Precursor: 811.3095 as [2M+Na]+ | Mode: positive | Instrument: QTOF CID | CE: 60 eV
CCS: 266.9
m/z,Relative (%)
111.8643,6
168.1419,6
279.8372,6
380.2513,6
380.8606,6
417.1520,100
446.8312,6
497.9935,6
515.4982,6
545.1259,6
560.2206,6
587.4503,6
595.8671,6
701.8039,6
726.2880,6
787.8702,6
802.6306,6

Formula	C19H21F3N4O2
